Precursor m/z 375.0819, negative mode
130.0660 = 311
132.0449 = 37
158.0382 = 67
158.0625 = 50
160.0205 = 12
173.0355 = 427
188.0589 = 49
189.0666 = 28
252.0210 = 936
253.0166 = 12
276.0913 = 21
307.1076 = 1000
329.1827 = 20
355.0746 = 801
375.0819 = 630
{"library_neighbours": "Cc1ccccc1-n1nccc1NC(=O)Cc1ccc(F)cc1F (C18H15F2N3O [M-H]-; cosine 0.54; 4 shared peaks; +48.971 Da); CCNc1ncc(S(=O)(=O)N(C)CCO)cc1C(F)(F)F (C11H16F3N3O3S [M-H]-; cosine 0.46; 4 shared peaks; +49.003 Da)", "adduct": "[M-H]-", "candidate_formulas": "C18H17FN2O4S (-0.3 ppm), C11H22FN2O7PS (+6.0 ppm), C10H19ClF6N4S (-8.3 ppm); 158 CHNOPSFCl formulas within 10 ppm", "formula": "C18H17FN2O4S", "fragments": "355.0746 C18H15N2O4S-, 252.0210 C10H8N2O4S-, 188.0589 C10H8N2O2-, 173.0355 C9H5N2O2-", "smiles": "COc1ccc(-c2noc(CS(=O)(=O)C(C)c3ccccc3F)n2)cc1", "instrument": "Bruker timsTOF Pro 2", "collision_energy": "20 eV", "ccs": "199.5"}
